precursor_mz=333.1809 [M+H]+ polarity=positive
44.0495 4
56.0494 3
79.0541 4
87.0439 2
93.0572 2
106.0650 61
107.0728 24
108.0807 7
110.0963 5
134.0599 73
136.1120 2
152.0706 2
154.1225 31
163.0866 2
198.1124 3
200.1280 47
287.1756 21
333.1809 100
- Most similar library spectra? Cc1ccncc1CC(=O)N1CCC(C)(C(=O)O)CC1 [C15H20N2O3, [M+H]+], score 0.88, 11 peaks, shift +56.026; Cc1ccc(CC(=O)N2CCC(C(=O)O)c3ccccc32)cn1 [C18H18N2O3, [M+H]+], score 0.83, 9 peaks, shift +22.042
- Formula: C18H24N2O4
- Exercise: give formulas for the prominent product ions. 200.1280 C10H18NO3+; 154.1225 C9H16NO+; 134.0599 C8H8NO+; 107.0728 C7H9N+; 106.0650 C7H8N+
- Annotated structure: Cc1ccncc1CC(=O)N1CCC(C2CCC(C(=O)O)O2)CC1
- MS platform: Orbitrap ID-X
- Energy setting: stepped or merged NCE 20/45/60
